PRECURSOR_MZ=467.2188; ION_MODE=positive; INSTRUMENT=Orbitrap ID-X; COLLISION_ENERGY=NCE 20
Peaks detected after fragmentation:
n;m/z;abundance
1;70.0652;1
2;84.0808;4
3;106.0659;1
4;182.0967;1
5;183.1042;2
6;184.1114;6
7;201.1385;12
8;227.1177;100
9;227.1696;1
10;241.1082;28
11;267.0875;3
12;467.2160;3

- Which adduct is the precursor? [M+H]+
- Formulas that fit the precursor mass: C27H26N6O2 (-0.4 ppm), C14H37Cl2N8O3P (+2.6 ppm), C21H31ClN6O4 (+4.3 ppm); 109 CHNOPSFCl formulas within 5 ppm
- Deduce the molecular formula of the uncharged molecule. C27H26N6O2
- Marker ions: 84.0808 = tetrahydropyridinium (piperidine type)
- Canonical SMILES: O=C(Nc1cccc(Cn2nc3ccccn3c2=O)c1)N1CCCC(c2cc3ccccc3[nH]2)C1
